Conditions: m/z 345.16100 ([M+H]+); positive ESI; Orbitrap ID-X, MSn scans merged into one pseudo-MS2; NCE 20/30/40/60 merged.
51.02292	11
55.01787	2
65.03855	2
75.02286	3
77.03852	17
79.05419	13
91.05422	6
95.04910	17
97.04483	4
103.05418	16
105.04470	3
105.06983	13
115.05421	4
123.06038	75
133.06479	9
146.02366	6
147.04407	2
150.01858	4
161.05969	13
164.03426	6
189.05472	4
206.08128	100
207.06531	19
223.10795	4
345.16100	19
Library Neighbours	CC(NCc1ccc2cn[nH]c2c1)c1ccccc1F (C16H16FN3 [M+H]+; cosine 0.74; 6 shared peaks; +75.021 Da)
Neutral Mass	344.1536
Formula	C19H21FN2O3
Fragments	206.08128 C11H12NO3+, 123.06038 C8H8F+, 77.03852 C6H5+
Smiles	Cc1ccc(CNC(=O)c2coc3c2C(=O)NCC(C)(C)C3)cc1F
Name	N-[(3-fluoro-4-methylphenyl)methyl]-7,7-dimethyl-4-oxo-4H,5H,6H,7H,8H-furo[3,2-c]azepine-3-carboxamide
